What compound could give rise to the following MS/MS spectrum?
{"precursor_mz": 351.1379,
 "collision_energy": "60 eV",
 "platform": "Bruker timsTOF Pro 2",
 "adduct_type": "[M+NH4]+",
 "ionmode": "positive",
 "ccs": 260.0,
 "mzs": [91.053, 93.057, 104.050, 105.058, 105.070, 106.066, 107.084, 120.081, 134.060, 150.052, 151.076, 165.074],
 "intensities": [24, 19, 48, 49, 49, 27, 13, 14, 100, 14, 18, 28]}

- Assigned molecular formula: C17H19NO4S
- Structure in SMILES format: COC(=O)c1ccc(C)c(NS(=O)(=O)c2ccc(C)cc2C)c1
- Compound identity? methyl 3-(2,4-dimethylbenzenesulfonamido)-4-methylbenzoate
